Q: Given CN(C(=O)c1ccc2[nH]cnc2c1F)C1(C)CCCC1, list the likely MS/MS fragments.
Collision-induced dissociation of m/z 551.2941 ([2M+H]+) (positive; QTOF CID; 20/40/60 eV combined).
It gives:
moz <- c(137.051, 194.073, 276.151)
ab <- c(9, 100, 68)
Collision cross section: 227.4
